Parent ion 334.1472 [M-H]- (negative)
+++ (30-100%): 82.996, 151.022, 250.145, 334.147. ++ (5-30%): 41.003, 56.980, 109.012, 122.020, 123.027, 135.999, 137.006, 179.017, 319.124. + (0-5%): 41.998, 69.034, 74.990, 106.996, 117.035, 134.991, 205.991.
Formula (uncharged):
C18H25NO3S
Lost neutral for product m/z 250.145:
C4H4S
Which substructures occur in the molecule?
lactam, ketone, thiophene
What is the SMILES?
N1(CC(CC)CCCC)C(=O)C(O)=C(C(C)=O)C1c1cccs1
Which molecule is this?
4-acetyl-1-(2-ethylhexyl)-3-hydroxy-5-(2-thienyl)-1,5-dihydro-2H-pyrrol-2-one
MS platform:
Orbitrap ID-X, MSn scans merged into one pseudo-MS2
Energy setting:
NCE 20/40/45/60 merged
